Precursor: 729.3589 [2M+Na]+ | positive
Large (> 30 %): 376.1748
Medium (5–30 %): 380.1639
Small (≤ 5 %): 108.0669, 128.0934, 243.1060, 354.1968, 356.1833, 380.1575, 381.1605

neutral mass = 353.1852
formula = C19H23N5O2
fragments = 376.1748 C19H23N5NaO2+
smiles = O=C1CCCC(C(=O)N2CCCC2CNc2cnc3ccccc3n2)N1
instrument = Bruker timsTOF Pro 2
collision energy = stepped 20/40/60 eV
ccs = 258.7
